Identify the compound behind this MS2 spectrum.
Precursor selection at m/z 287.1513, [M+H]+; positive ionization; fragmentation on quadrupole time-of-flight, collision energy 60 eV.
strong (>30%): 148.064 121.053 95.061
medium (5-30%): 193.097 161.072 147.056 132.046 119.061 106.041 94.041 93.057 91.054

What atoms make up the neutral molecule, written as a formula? C15H18N4O2. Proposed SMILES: COCCc1ccc2oc(NCc3c[nH]nc3C)nc2c1.
